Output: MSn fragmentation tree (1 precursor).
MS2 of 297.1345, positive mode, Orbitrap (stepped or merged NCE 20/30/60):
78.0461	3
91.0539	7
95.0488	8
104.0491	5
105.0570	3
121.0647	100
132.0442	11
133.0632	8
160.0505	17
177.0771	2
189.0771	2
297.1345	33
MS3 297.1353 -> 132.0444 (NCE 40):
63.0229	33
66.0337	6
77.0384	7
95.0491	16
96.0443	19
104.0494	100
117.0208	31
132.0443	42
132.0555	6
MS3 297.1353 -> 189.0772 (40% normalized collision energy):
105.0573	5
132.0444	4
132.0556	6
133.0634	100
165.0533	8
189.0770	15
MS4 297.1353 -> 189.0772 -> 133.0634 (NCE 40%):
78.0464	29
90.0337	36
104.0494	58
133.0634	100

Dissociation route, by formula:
C16H17N4O2+ -(C8H11N3O)-> C8H6NO+
C16H17N4O2+ -(C7H8O)-> C9H9N4O+ -(C2H2NO)-> C7H7N3+
1. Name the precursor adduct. [M+H]+
2. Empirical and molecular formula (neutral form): C16H16N4O2
3. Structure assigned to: N-[(4-METHOXYPHENYL)METHYL]-1-METHYL-1H-1,2,3-BENZOTRIAZOLE-5-CARBOXAMIDE
4. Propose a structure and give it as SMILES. COc1ccc(CNC(=O)c2ccc3c(c2)nnn3C)cc1
